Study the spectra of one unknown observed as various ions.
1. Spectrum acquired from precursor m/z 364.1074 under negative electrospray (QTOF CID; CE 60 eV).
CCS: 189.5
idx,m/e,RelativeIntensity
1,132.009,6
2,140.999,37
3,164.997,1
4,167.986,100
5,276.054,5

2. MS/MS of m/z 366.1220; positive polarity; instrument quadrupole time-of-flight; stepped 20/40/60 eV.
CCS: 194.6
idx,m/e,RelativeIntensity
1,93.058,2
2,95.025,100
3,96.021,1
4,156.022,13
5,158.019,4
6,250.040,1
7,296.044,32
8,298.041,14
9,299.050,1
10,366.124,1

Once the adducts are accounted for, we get 365.1147 from 364.1074 as [M-H]-; 365.1147 from 366.1220 as [M+H]+.
Q: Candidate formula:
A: C17H20ClN3O4
Q: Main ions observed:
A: from the [M-H]- precursor, 276.054 C13H11ClN3O2-; 167.986 C7H3ClNO2-; 132.009 C7H2NO2-
Q: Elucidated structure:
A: CCC(CC)n1nccc1C(=O)Nc1ccc(OCC(=O)O)c(Cl)c1
